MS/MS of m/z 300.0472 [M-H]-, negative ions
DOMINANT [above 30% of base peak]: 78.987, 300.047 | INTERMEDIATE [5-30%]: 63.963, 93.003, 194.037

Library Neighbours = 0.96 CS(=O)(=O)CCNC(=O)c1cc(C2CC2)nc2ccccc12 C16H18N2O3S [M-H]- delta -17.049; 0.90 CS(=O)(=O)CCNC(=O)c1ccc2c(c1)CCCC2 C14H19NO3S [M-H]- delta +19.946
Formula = C13H16ClNO3S
Fragments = 93.003 C2H5O2S-, 78.987 CH3O2S-, 63.963 O2S-
Groups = amide; sulfone; benzene ring; aryl chloride
Smiles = CS(=O)(=O)CCNC(=O)C1(c2cccc(Cl)c2)CC1
Instrument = Bruker timsTOF Pro 2
Collision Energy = 20 eV
Ccs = 167.8
